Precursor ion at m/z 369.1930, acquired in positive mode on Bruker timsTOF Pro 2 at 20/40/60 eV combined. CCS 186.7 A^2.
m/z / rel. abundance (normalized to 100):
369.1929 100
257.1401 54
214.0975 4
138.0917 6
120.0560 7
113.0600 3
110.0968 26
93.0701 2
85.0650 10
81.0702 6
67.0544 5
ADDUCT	[M+H]+
FRAGMENTS	257.1401 C14H17N4O+, 214.0975 C12H12N3O+, 138.0917 C8H12NO+, 120.0560 C6H6N3+, 110.0968 C7H12N+, 85.0650 C5H9O+, 81.0702 C6H9+, 67.0544 C5H7+
FORMULA	C20H24N4O3
RDBE	11
GROUPS	amide, pyridine, pyrrolidine
SMILES	O=C(C1CCCOC1)N1CC2CCCC2(c2nc(-c3cccnc3)no2)C1
